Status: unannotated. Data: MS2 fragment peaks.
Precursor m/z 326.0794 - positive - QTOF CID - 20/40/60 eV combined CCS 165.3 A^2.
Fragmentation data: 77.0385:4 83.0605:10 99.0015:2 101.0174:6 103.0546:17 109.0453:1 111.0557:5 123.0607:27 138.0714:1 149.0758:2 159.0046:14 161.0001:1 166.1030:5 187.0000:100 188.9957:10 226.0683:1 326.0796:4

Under [M+H]+, neutral M equals 326.0794 - 1.0073 = 325.0721 Da.
Elemental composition C14H16FN3OS2 (+0.7 ppm, RDBE 8), picked from 76 formulas within 10 ppm.
Top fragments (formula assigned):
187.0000 C6H7N2OS2+, loss of C8H10FN
166.1030 C10H13FN+, loss of C4H4N2OS2
159.0046 C5H7N2S2+, loss of C9H10FNO
123.0607 C8H8F+, loss of C6H9N3OS2
103.0546 C8H7+, loss of C6H10FN3OS2
101.0174 C3H5N2S+, loss of C11H12FNOS
77.0385 C6H5+, loss of C8H12FN3OS2; phenyl
Cleavage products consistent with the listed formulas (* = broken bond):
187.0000 *C(=O)C(C)Sc1nnc(C)s1
159.0046 *C(C)Sc1nnc(C)s1
123.0607 *CCc1ccc(F)cc1
103.0546 *CCc1ccc(*)cc1
The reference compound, Cc1nnc(SC(C)C(=O)NCCc2ccc(F)cc2)s1, has the formula C14H16FN3OS2.
